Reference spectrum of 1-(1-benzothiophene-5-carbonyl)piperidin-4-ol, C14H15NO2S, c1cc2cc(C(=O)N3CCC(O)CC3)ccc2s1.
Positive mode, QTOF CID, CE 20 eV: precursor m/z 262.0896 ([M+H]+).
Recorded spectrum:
**dominant** 161.0065, 262.0904
**intermediate** 244.0797
Ion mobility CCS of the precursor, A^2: 159.7
